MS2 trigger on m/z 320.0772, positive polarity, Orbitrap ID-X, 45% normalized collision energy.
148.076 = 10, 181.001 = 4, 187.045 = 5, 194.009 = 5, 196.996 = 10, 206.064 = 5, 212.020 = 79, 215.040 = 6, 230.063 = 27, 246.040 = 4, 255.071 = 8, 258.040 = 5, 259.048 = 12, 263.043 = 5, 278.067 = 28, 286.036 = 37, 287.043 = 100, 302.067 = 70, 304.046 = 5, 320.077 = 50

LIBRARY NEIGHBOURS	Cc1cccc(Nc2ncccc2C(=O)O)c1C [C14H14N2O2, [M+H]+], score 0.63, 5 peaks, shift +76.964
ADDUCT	[M+H]+
CANDIDATE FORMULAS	C13H13ClF3N3O (0.0 ppm), C16H17NO2S2 (-0.5 ppm), C11H17F4NOS2 (+3.6 ppm), C9H15F2NO9 (-4.9 ppm); 34 CHNOPSFCl formulas within 5 ppm
FORMULA	C16H17NO2S2
PRECURSOR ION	C16H18NO2S2+
FRAGMENTS	302.067 C16H16NOS2+, 287.043 C15H13NOS2+, 286.036 C15H12NOS2+, 278.067 C14H16NOS2+, 259.048 C14H13NS2+, 230.063 C13H12NOS+, 212.020 C9H10NOS2+, 196.996 C8H7NOS2+
NEUTRAL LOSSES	H2O (water) to 302.067
SMILES	COc1ccc(-n2c(C)cc(SC)c(C(C)=O)c2=S)cc1
